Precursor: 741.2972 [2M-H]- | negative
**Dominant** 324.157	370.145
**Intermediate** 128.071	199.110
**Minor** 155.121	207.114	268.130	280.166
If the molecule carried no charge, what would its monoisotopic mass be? 371.1515. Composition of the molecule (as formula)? C16H25N3O5S. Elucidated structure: CCC(=O)N1CSCC1C(=O)N(C)CC(=O)N1CCCC(C(=O)O)C1. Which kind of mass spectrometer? Bruker timsTOF Pro 2. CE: 20/40/60 eV combined. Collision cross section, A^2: 255.6.
